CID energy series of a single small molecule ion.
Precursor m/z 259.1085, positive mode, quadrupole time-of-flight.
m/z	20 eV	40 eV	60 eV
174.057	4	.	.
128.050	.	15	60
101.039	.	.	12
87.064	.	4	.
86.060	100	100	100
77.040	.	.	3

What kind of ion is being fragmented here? [M+H]+. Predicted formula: C14H14N2O3. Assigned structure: c1cnc(C(=O)OCCCC(N)=O)c2ccccc12. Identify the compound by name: 3-carbamoylpropyl isoquinoline-1-carboxylate.
